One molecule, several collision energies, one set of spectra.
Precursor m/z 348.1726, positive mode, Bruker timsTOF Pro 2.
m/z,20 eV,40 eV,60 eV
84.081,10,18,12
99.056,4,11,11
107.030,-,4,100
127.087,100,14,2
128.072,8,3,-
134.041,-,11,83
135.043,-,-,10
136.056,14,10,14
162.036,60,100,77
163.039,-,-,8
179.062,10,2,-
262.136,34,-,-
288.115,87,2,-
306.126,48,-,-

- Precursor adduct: [M+H]+
- Fragment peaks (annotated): 306.126 C15H17FN3O3+, 288.115 C15H15FN3O2+, 262.136 C14H17FN3O+, 162.036 C9H5FNO+, 136.056 C8H7FN+, 134.041 C8H5FN+, 127.087 C6H11N2O+, 84.081 C5H10N+
- Formula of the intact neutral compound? C18H22FN3O3
- Annotated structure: CC(C)OC(=O)N1CCC(NC(=O)c2cc3c(F)cccc3[nH]2)CC1
